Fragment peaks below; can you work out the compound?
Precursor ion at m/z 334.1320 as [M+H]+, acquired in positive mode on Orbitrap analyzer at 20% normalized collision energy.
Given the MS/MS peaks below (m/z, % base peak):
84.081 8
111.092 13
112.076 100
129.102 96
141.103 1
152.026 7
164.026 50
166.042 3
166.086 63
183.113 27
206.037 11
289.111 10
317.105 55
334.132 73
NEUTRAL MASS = 333.1244
PRECURSOR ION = C17H21ClN3O2+
FRAGMENTS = 317.105 C17H18ClN2O2+; 166.086 C9H12NO2+; 164.026 C9H7ClN+; 129.102 C6H13N2O+; 112.076 C6H10NO+
NEUTRAL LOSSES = H3N (ammonia) to 317.105
DIAGNOSTIC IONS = 84.081 = tetrahydropyridinium (piperidine type)
FORMULA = C17H20ClN3O2
RDBE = 9
SMILES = NC(=O)C1CCCN(C(=O)CCn2ccc3cc(Cl)ccc32)C1
